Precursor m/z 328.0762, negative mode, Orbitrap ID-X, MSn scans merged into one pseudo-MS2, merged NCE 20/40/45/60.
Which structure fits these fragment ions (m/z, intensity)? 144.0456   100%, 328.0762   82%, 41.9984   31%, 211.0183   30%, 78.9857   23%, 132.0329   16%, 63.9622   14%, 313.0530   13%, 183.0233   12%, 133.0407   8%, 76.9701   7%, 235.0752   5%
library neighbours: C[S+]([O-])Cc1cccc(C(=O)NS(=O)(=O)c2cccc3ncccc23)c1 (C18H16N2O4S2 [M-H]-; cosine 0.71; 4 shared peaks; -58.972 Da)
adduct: [M-H]-
formula: C16H15N3O3S
fragments: 313.0530 C15H11N3O3S-, 144.0456 C9H6NO-, 78.9857 CH3O2S-, 63.9622 O2S-, 41.9984 CNO-
neutral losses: CH3 (a methyl radical) to 313.0530
smiles: Cc1nn(-c2ccc(NS(C)(=O)=O)cc2)c(=O)c2ccccc12
